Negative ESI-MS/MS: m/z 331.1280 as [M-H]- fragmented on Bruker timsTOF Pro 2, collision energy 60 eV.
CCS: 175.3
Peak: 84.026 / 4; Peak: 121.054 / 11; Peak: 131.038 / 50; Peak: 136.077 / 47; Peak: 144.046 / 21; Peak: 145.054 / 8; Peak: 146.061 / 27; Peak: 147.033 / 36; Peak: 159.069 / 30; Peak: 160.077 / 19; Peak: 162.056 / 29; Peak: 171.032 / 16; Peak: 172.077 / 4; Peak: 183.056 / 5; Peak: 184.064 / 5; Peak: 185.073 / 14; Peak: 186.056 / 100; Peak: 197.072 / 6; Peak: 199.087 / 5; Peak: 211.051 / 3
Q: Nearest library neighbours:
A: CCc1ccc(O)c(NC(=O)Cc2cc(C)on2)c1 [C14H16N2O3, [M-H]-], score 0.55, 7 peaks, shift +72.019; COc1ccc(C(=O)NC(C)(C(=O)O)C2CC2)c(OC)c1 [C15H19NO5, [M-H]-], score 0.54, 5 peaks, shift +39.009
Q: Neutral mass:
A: 332.1348
Q: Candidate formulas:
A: C15H19F3N2O3 (+1.5 ppm), C13H16N8O3 (+2.2 ppm), C10H22F2N4O4S (+6.9 ppm), C10H26ClN4O4P (-8.3 ppm), C14H27Cl2FO3 (+9.5 ppm); 60 CHNOPSFCl formulas within 10 ppm
Q: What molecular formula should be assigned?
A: C15H19F3N2O3
Q: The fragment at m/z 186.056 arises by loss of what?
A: C4H10F3NO
Q: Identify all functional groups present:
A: amide; phenol; tertiary amine; benzene ring; morpholine; trifluoromethyl
Q: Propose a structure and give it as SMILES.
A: CCc1ccc(O)c(NC(=O)C2COCCN2CC(F)(F)F)c1
